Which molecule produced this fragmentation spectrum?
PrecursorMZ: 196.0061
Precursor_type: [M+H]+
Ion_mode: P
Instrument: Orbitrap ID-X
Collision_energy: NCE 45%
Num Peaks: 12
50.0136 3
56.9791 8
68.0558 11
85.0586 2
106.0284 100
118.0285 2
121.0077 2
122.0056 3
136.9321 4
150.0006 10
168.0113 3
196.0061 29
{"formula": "C8H5NO3S", "smiles": "O=C(O)c1csc(-c2ccco2)n1", "name": "2-(2-furyl)-1,3-thiazole-4-carboxylic acid"}
